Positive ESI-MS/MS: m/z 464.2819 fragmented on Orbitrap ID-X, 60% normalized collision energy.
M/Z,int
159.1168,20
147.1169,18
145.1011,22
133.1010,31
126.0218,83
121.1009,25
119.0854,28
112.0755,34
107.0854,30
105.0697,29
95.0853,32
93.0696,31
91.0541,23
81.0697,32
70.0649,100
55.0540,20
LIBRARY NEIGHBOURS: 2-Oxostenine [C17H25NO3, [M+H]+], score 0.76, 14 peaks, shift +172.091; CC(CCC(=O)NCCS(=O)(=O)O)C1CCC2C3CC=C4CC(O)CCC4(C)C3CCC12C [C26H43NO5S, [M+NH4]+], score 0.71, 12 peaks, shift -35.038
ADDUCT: [M+H-2H2O]+
CANDIDATE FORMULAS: C19H42FN7O5S (+1.1 ppm), C28H42N3O3P (-1.3 ppm), C26H45NO6S (-2.0 ppm); 52 CHNOPSFCl formulas within 5 ppm
FORMULA: C26H45NO6S
FRAGMENTS: 133.1010 C10H13+; 126.0218 C2H8NO3S+; 112.0755 C6H10NO+; 107.0854 C8H11+; 95.0853 C7H11+; 93.0696 C7H9+; 81.0697 C6H9+; 70.0649 C4H8N+
CLASS: Lipids and lipid-like molecules > Steroids and steroid derivatives > Bile acids, alcohols and derivatives
NP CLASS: Terpenoids > Steroids
SMILES: CC(CCC(=O)NCCS(=O)(=O)O)C1CCC2C3C(O)CC4CC(O)CCC4(C)C3CCC12C
REPORTED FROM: Homo sapiens
